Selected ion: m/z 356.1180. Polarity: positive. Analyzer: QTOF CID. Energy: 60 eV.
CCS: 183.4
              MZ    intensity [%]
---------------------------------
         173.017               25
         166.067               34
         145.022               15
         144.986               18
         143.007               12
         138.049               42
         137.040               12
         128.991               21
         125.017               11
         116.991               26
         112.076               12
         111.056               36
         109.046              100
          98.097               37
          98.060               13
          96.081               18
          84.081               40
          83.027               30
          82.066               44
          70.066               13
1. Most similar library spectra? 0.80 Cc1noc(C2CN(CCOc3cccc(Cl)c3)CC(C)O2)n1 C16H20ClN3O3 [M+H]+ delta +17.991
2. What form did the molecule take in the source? [M+H]+
3. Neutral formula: C16H19ClFN3O3
4. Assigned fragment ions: 166.067 C9H9FNO+; 109.046 C7H6F+; 98.097 C6H12N+; 84.081 C5H10N+; 82.066 C5H8N+
5. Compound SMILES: Cc1noc(C2CN(CCOc3ccc(F)cc3Cl)CC(C)O2)n1
6. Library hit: (2R,6R)-4-[2-(2-chloro-4-fluorophenoxy)ethyl]-2-methyl-6-(3-methyl-1,2,4-oxadiazol-5-yl)morpholine
